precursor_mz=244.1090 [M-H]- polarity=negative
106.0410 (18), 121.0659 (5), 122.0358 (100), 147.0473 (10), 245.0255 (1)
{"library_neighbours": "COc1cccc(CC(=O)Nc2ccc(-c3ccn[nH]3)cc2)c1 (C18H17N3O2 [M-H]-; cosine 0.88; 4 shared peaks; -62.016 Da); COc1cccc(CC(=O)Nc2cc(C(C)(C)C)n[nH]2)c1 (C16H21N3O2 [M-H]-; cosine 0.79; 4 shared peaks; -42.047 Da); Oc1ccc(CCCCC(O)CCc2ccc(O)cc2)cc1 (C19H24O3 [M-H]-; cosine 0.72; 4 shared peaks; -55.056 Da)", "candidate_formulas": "C13H15N3O2 (-0.6 ppm), C5H17ClFN7O (-1.8 ppm), C10H19ClF3N (+1.9 ppm), C10H16FN3O3 (-5.3 ppm); 11 CHNOPSFCl formulas within 10 ppm", "formula": "C13H15N3O2", "precursor_ion": "C13H14N3O2-", "groups": "amide; methoxy; benzene ring; pyrazole", "smiles": "COc1cccc(CC(=O)Nc2cc(C)n[nH]2)c1", "instrument": "Bruker timsTOF Pro 2", "collision_energy": "stepped 20/40/60 eV", "ccs": "178.2"}
